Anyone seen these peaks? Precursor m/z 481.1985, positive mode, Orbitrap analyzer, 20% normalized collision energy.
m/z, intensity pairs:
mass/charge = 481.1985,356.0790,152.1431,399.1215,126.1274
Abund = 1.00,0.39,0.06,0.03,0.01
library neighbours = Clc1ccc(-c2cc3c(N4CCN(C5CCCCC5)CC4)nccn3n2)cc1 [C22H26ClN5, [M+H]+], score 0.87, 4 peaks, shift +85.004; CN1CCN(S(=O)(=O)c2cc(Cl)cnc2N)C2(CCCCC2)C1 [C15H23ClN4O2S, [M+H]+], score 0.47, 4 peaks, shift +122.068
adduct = [M+H]+
formula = C26H29ClN4O3
fragments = 356.0790 C18H15ClN3O3+; 152.1431 C10H18N+
groups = ester; methoxy; tertiary amine; benzene ring; piperazine; pyrimidine; aryl chloride
smiles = c1cc(Cl)ccc1-n1c(N2CCN(C3CCCCC3)CC2)nc2cc(C(=O)OC)ccc2c1=O
